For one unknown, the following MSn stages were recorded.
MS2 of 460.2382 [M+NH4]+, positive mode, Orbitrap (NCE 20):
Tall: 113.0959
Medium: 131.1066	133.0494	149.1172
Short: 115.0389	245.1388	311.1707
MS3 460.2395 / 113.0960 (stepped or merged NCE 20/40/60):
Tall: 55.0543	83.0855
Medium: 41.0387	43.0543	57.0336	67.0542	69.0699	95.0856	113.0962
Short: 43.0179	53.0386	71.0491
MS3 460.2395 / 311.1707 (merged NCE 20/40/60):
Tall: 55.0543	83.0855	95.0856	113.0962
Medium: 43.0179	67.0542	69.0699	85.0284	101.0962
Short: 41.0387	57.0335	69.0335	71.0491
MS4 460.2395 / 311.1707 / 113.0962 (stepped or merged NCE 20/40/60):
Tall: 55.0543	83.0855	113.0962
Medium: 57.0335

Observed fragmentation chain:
C18H38NO12+, minus C11H25NO11 gives C7H13O+
C18H38NO12+, minus C5H11NO4 gives C13H27O8+, minus C6H14O7 gives C7H13O+
Formula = C18H34O12
Class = Fatty acyl glycosides
Smiles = CC(C)C(O)(CO)CCOC1OC(COC2OCC(O)(CO)C2O)C(O)C(O)C1O
